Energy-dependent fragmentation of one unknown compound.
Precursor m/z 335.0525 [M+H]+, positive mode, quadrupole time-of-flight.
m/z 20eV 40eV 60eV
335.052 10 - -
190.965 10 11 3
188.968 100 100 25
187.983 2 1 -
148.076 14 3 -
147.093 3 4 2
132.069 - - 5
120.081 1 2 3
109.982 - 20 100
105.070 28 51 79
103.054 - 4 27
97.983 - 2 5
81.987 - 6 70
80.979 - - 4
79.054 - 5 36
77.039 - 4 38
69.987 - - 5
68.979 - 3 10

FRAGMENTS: 105.070 C8H9+; 103.054 C8H7+; 81.987 C4H2S+; 79.054 C6H7+; 77.039 C6H5+
FORMULA: C15H14N2O3S2
SMILES: Cc1cccc(Cc2noc(-c3csc(S(C)(=O)=O)c3)n2)c1
